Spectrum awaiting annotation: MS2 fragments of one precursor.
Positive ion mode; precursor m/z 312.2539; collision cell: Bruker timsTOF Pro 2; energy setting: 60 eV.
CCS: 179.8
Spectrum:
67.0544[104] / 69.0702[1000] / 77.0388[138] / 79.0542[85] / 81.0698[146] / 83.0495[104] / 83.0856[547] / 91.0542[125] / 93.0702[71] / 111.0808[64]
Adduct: [M+H]+
Neutral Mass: 311.2460
Precursor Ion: C18H34NO3+
Formula: C18H33NO3
Smiles: COCC(NC(=O)C1CC(C)CC(C)(C)C1)C1CCOCC1
